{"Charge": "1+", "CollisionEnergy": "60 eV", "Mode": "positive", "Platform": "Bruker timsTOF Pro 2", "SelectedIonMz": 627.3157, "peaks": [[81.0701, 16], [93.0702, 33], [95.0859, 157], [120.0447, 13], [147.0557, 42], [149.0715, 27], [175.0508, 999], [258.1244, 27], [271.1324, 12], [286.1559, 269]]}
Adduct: [2M+H]+
Formula: C16H19N5O2
Fragments: 95.0859 C7H11+, 93.0702 C7H9+
Smiles: COc1ccc(C(=O)N2CCC3(CCC3)C2)cc1-n1cnnn1
